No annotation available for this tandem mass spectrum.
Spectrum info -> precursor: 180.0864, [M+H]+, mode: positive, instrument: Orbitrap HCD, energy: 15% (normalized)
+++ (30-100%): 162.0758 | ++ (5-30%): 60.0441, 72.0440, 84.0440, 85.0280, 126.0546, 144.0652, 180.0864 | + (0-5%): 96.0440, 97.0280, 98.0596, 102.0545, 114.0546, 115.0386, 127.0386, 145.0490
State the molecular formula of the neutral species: C6H13NO5
Please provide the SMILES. NC(C=O)C(O)C(O)C(O)CO
What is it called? 2-Amino-2-deoxymannose
Organism(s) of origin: Escherichia coli
